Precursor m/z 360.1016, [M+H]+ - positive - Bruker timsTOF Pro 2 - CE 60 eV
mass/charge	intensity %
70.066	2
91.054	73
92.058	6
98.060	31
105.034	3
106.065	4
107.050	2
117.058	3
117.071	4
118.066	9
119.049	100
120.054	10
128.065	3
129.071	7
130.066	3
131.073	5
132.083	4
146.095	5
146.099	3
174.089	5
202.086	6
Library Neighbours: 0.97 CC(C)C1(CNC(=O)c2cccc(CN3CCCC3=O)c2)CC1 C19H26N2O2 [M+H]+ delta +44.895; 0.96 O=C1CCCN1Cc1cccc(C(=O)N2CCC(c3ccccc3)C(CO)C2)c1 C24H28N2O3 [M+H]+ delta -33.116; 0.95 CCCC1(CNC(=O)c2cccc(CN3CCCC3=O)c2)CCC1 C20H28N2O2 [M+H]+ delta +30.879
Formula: C17H17N3O4S
Groups: carboxylic acid, amide, lactam, benzene ring, thiazole
Name: 2-[({3-[(2-oxopyrrolidin-1-yl)methyl]phenyl}formamido)methyl]-1,3-thiazole-4-carboxylic acid
Smiles: O=C(NCc1nc(C(=O)O)cs1)c1cccc(CN2CCCC2=O)c1
